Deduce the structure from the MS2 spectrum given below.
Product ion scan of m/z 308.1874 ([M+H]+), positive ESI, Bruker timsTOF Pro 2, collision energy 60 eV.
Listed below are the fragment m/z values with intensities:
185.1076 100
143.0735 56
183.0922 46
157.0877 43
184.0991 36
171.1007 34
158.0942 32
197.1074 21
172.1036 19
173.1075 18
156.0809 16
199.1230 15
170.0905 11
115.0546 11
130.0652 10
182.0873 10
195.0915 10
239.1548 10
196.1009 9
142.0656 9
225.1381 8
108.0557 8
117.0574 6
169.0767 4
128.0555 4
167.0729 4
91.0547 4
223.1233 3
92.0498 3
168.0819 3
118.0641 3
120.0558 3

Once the [M+H]+ adduct is accounted for, M = 308.1874 - 1.0073 = 307.1801 Da.
Formula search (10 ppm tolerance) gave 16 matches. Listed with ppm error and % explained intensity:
C18H21N5 +1.4 ppm, 80%
C10H25N7O2S +3.5 ppm, 68%
C15H25N5S -9.6 ppm, 64%
Note: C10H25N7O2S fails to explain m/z 173.1075, but C18H21N5 accounts for it as C11H13N2+.
With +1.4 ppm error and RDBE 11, C18H21N5 fits the fragments better than the alternatives.
Here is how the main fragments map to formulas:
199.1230 C13H15N2+, loss of C5H7N3
197.1074 C13H13N2+, loss of C5H9N3
185.1076 C12H13N2+, loss of C6H9N3
184.0991 C12H12N2+, loss of C6H10N3
183.0922 C12H11N2+, loss of C6H11N3
173.1075 C11H13N2+, loss of C7H9N3
157.0877 C11H11N+, loss of C7H11N4
156.0809 C11H10N+, loss of C7H12N4
143.0735 C10H9N+, loss of C8H13N4
Candidate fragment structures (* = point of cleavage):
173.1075 *N(*)c1c(C)c(C)nc2ccccc12
157.0877 *c1c(C)c(C)nc2ccccc12
156.0809 *c1c(C)c(C)nc2ccccc12
The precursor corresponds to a C18H21N5 species with structure Cc1nc2ccccc2c(N2CCC(c3nnc[nH]3)CC2)c1C.
